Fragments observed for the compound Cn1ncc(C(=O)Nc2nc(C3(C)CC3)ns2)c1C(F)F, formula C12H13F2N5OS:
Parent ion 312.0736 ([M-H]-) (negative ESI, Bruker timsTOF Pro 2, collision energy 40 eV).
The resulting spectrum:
MZ	104.0261	122.9901	131.0432	132.0207	154.0453	159.0319	183.0159	199.0441
int	0.16	0.13	0.13	0.38	0.20	0.28	0.17	1.00
CCS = 171.6
